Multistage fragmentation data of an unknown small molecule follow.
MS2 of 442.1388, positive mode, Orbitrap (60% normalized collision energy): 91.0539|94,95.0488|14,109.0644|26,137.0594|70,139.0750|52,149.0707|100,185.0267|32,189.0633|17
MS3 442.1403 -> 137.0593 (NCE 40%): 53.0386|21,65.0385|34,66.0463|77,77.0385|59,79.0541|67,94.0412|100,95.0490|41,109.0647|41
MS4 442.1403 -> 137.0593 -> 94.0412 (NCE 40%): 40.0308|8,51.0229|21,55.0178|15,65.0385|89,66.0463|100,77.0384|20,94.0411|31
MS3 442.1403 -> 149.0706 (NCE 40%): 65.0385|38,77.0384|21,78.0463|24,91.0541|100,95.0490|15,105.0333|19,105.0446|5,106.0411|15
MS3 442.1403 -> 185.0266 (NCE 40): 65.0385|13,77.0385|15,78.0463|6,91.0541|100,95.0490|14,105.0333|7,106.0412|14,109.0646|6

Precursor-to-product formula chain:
C20H23F3N3O3S+ -(C12H14F3N3)-> C8H9O3S+
{"adduct": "[M+H]+", "formula": "C20H22F3N3O3S", "smiles": "COc1ccc(S(=O)(=O)N2CC3CN(c4ccc(C(F)(F)F)cn4)CC3C2)cc1C"}
